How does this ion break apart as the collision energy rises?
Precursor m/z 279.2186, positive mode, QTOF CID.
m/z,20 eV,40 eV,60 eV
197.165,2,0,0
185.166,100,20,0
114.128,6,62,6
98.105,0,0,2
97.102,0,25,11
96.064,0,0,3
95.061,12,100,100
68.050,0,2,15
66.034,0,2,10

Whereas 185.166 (C10H21N2O+) is the most intense fragment under gentle conditions, 95.061 (C5H7N2+) prevails under harsh ones.
Which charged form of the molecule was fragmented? [M+H]+. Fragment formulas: 185.166 C10H21N2O+, 114.128 C7H16N+, 97.102 C7H13+, 95.061 C5H7N2+, 68.050 C4H6N+, 66.034 C4H4N+. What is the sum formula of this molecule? C15H26N4O. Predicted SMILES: C1CCCC(CNC(=O)CN(C)Cc2c[nH]nc2C)C1.
